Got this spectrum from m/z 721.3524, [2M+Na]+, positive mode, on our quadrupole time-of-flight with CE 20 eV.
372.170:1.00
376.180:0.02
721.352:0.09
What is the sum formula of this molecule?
C18H24FN3O3
